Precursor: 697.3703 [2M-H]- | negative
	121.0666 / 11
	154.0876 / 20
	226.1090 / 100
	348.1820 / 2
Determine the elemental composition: C19H27NO5
Compound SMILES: Cc1ccc(C)c(OCCC(=O)N(CCC(=O)O)C2CCOCC2)c1
Which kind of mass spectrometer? Bruker timsTOF Pro 2
Collision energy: 40 eV
CCS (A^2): 268.0
